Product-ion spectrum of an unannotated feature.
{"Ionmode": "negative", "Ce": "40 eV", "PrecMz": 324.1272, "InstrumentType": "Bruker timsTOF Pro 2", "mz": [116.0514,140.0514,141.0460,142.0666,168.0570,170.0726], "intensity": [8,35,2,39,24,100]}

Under [M-H]-, neutral M equals 324.1272 + 1.0073 = 325.1345 Da.
39 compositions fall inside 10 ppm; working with C17H16FN5O (+1.8 ppm; RDBE 12).
So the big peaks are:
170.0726 C10H8N3-, loss of C7H7FN2O
168.0570 C10H6N3-, loss of C7H9FN2O
142.0666 C10H8N-, loss of C7H7FN4O
Structure: c1cncc(CNC(=O)Nc2ccnn2Cc2ccccc2F)c1 (C17H16FN5O).
